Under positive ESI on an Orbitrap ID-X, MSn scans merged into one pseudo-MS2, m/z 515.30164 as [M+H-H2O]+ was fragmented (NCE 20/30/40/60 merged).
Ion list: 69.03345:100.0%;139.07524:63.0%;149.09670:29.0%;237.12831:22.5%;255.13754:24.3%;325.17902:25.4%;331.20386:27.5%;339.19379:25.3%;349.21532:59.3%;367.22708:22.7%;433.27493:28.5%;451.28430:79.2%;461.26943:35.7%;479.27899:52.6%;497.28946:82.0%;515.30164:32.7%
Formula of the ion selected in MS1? C30H43O7+. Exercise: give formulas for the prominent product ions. 497.28946 C30H41O6+; 479.27899 C30H39O5+; 461.26943 C30H37O4+; 451.28430 C29H39O4+; 349.21532 C24H29O2+; 149.09670 C10H13O+; 139.07524 C8H11O2+; 69.03345 C4H5O+. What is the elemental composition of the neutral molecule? C30H44O8. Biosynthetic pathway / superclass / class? Terpenoids / Triterpenoids / Lanostane, Tirucallane and Euphane triterpenoids. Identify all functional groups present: carboxylic acid; ketone; alcohol; steroid-type tetracycle. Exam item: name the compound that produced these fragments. Ganoderic Acid G. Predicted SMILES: CC(CC(=O)CC(C)C1CC(=O)C2(C)C3=C(C(=O)C(O)C12C)C1(C)CCC(O)C(C)(C)C1CC3O)C(=O)O.
